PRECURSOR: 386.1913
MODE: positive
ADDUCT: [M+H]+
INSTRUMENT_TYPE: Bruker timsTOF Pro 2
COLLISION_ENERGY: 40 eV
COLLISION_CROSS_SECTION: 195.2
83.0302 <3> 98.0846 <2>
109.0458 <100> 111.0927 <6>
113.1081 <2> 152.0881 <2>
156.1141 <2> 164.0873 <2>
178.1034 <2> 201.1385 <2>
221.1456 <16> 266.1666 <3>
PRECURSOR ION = C18H29FN3O3S+
FORMULA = C18H28FN3O3S
RDBE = 6
SMILES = CC(C)(C)NC(=O)CN1CCCN(S(=O)(=O)Cc2ccc(F)cc2)CC1
